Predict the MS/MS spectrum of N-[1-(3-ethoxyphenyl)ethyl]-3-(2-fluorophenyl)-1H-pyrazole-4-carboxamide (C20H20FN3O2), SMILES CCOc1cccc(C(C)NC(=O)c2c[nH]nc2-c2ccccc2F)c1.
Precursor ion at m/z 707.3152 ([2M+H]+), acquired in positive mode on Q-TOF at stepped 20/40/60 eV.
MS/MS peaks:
peaks = [(121.065, 9), (149.096, 50), (206.073, 62), (354.162, 100)]
Ion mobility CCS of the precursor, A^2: 253.9
